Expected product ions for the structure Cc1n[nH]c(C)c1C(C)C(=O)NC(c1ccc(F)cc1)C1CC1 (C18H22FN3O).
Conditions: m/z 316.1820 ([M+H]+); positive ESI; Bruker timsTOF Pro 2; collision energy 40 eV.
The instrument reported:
83.0734   6,
109.0455   100,
121.0454   6,
123.0924   67,
128.0623   5,
129.0707   19,
133.0453   3,
134.0532   17,
147.0610   14,
149.0768   85,
168.1138   20,
316.1814   5
CCS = 184.1
